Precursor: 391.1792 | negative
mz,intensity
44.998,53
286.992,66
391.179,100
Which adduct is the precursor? [M+Cl]-. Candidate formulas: C21H28N2O3 (-0.5 ppm), C15H29N6O2P (+2.4 ppm), C14H28N8OS (-2.5 ppm), C16H31F3N2OS (-3.1 ppm), C15H34Cl2N4O (-3.3 ppm); 18 CHNOPSFCl formulas within 5 ppm. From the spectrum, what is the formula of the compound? C21H28N2O3. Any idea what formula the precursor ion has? C21H28ClN2O3-. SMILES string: CC1(C)CCC(NC(=O)C2CC23CCOc2ccccc23)(C(N)=O)CC1. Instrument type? Orbitrap ID-X. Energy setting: NCE 20.
